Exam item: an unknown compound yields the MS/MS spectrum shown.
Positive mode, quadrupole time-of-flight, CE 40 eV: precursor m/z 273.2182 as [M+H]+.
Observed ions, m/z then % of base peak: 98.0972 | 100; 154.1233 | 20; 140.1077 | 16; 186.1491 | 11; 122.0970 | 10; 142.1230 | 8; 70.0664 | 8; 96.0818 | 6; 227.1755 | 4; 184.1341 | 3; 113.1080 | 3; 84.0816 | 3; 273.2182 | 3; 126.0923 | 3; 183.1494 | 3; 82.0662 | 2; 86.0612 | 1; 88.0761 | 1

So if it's [M+H]+, the molecule itself is 273.2182 - 1.0073 = 272.2109 Da.
10 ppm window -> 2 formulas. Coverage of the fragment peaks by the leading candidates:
C14H28N2O3 +3.4 ppm, 91%
C12H25FN6 -5.7 ppm, 66%
m/z 140.1077 unexplained by C12H25FN6; explained by C14H28N2O3 as C8H14NO+.
Top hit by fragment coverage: C14H28N2O3 [+3.4 ppm, RDBE 2]
Observed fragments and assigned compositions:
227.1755 C12H23N2O2+, loss of ethanol (C2H6O)
186.1491 C10H20NO2+, loss of C4H9NO
154.1233 C9H16NO+, loss of C5H13NO2
142.1230 C8H16NO+, loss of C6H13NO2
140.1077 C8H14NO+, loss of C6H15NO2
122.0970 C8H12N+, loss of C6H17NO3
98.0972 C6H12N+, loss of C8H17NO3
96.0818 C6H10N+, loss of C8H19NO3
70.0664 C4H8N+, loss of C10H21NO3
Product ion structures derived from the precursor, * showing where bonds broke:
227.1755 *CC(O)CN1CCC(NC(=O)C(C)C)CC1
186.1491 *C1CCN(CC(O)COCC)CC1
154.1233 *CCC(CC*)NC(=O)C(C)C
98.0972 *CN1CCC(*)CC1
With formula C14H28N2O3, the structure that explains the spectrum is CCOCC(O)CN1CCC(NC(=O)C(C)C)CC1.
